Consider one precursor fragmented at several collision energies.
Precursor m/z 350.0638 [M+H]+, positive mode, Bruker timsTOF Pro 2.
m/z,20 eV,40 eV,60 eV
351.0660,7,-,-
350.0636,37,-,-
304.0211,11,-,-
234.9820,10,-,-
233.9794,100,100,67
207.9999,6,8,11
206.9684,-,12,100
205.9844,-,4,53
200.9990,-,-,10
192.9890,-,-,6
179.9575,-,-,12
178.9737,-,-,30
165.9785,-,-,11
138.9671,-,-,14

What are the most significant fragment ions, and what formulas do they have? 304.0211 C13H10N3O2S2+; 233.9794 C9H4N3OS2+; 207.9999 C8H6N3S2+; 205.9844 C8H4N3S2+
Formula: C15H15N3O3S2
Compound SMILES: CCOC1(C(=O)Nc2nc3ccc4scnc4c3s2)CCOC1
